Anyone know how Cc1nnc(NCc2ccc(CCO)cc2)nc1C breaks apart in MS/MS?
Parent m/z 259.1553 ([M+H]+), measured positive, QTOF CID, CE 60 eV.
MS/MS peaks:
(105.070,100) C8H9+ | (77.039,85) C6H5+ | (79.055,59) C6H7+ | (103.055,56) C8H7+ | (91.055,48) C7H7+ | (117.070,47) C9H9+ | (115.054,41) C9H7+ | (102.047,3) C8H6+ | (125.082,2) C5H9N4+
